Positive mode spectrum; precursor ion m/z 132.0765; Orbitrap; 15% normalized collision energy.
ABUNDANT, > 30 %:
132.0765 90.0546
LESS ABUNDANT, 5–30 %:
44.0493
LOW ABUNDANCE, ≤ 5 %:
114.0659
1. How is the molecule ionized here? [M+H]+
2. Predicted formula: C4H9N3O2
3. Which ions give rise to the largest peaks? 90.0546 C3H8NO2+, 44.0493 C2H6N+
4. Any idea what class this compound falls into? Organic acids and derivatives > Carboxylic acids and derivatives > Amino acids, peptides, and analogues
5. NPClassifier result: Amino acids and Peptides; Small peptides; Aminoacids
6. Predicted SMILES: CN(CC(=O)O)C(=N)N
7. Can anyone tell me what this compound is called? creatine
8. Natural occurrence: Homo sapiens, Mus musculus
